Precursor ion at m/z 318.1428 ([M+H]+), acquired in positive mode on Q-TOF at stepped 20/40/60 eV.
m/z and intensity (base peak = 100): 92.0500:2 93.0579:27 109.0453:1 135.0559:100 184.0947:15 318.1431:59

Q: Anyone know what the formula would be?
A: C14H18F3N3O2
Q: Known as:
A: N-[(pyridin-3-yl)methyl]-4-(2,2,2-trifluoro-1-hydroxyethyl)piperidine-1-carboxamide
Q: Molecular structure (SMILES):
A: O=C(NCc1cccnc1)N1CCC(C(O)C(F)(F)F)CC1
